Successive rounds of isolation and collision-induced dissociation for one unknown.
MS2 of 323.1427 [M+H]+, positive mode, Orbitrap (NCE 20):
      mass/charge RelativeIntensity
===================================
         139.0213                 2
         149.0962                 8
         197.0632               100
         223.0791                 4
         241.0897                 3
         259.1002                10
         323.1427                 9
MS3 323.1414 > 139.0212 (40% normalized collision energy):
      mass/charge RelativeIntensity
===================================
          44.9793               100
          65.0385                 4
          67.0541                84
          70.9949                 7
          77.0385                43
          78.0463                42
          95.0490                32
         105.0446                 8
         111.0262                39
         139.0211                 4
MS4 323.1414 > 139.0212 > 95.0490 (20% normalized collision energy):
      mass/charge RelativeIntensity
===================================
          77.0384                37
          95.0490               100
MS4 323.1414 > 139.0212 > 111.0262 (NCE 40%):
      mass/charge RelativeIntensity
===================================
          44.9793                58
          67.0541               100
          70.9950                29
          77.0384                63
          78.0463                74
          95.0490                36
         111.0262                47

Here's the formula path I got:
C16H23N2O3S+ -(C9H16N2O2)-> C7H7OS+ -(CS)-> C6H7O+
C16H23N2O3S+ -(C9H16N2O2)-> C7H7OS+ -(CO)-> C6H7S+
From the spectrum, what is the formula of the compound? C16H22N2O3S
What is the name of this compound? 1-(5-tert-butyl-2-ethoxyphenyl)sulfonyl-3-methylpyrazole
Output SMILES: CCOc1ccc(C(C)(C)C)cc1S(=O)(=O)n1ccc(C)n1
